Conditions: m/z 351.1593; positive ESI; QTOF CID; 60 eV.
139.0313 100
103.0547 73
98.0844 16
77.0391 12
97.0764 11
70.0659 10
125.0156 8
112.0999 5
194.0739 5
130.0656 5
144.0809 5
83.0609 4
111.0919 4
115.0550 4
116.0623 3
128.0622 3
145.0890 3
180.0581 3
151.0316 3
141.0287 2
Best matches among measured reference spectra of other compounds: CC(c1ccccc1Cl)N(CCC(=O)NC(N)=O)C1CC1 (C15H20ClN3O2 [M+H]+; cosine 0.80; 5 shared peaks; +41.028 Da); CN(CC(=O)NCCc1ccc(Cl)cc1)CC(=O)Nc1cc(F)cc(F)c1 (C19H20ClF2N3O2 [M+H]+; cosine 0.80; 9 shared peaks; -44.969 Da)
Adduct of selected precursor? [M+H]+
Neutral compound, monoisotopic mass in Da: 350.1510
Suggest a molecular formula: C17H23ClN4O2
Label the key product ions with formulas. 139.0313 C8H8Cl+, 103.0547 C8H7+, 98.0844 C5H10N2+
What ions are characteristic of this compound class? 125.0156 = chlorobenzyl, 77.0391 = phenyl
Ring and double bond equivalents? 8
Can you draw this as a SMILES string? COCc1noc(CN2CCN(CCc3ccc(Cl)cc3)CC2)n1
